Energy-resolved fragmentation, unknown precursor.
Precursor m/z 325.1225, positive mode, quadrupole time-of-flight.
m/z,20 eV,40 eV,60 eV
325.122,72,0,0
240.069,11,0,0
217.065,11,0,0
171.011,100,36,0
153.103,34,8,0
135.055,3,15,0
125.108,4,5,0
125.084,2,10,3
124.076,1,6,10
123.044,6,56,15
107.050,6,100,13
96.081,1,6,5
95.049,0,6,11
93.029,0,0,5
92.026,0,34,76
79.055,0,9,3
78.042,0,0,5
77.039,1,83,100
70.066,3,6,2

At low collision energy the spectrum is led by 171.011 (C7H7O3S+); at high energy, 77.039 (C6H5+) takes over.
{"adduct": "[M+H]+", "fragments": "240.069 C11H14NO3S+, 217.065 C8H13N2O3S+, 171.011 C7H7O3S+, 153.103 C8H13N2O+, 135.055 C7H7N2O+, 125.084 C7H11NO+, 124.076 C7H10NO+, 107.050 C7H7O+", "formula": "C15H20N2O4S", "smiles": "C=CCN1CCC(N(C)S(=O)(=O)c2ccc(OC)cc2)C1=O"}
